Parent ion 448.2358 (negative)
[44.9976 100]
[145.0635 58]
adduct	[M+HCOO]-
neutral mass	403.2372
candidate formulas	C16H31ClFN9 (+0.2 ppm), C13H34FN7O4S (-0.3 ppm), C24H29N5O (+1.0 ppm); 27 CHNOPSFCl formulas within 5 ppm
formula	C24H29N5O
groups	amide; tertiary amine; benzene ring; indole; imidazole
smiles	Cc1nc2cc(NC(=O)CCc3c[nH]c4ccccc34)ccc2n1CCCN(C)C
instrument	Orbitrap ID-X
collision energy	60% (normalized)
